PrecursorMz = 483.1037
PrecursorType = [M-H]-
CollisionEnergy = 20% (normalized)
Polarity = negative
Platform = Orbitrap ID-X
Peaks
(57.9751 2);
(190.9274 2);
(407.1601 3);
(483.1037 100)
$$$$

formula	C24H24N2O5S2
precursor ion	C24H23N2O5S2-
class	Benzoic acids and derivatives
groups	carboxylic acid; amide; lactam; phenol; thioether; benzene ring
smiles	Cc1ccc(C=C2SC(=S)N(CCCCCC(=O)Nc3ccc(C(=O)O)c(O)c3)C2=O)cc1
